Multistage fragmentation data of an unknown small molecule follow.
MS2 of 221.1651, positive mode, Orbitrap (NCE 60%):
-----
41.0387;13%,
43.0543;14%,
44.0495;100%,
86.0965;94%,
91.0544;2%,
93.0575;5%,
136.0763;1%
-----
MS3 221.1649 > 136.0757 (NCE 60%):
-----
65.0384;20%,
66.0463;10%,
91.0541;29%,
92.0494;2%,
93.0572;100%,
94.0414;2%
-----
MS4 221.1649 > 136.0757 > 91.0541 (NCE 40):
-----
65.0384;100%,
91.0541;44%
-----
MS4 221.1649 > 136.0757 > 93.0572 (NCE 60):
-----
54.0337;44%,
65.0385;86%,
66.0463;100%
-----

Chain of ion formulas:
C13H21N2O+ -(C5H11N)-> C8H10NO+ -(CH3NO)-> C7H7+
C13H21N2O+ -(C5H11N)-> C8H10NO+ -(C2H3O)-> C6H7N+
{"adduct": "[M+H]+", "formula": "C13H20N2O", "class": "Organic acids and derivatives > Carboxylic acids and derivatives > Amino acids, peptides, and analogues", "smiles": "Cc1ccccc1NC(=O)C(C)NCCC", "name": "prilocaine"}
